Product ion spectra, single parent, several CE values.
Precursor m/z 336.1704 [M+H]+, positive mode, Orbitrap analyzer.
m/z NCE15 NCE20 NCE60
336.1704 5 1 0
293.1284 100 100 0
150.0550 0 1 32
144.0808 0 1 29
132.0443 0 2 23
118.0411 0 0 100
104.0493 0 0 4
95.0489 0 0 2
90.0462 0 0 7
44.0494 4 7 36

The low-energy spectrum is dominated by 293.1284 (C18H17N2O2+), the high-energy spectrum by 118.0411 (C8H6O+).
Question: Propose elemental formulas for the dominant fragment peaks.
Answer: 293.1284 C18H17N2O2+; 150.0550 C8H8NO2+; 144.0808 C10H10N+; 132.0443 C8H6NO+; 118.0411 C8H6O+; 44.0494 C2H6N+
Question: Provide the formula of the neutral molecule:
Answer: C20H21N3O2
Question: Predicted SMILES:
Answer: CN1CCc2c(c3ccccc3n2Cc2ccc(C(=O)NO)cc2)C1
Question: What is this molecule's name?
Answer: Tubastatin A
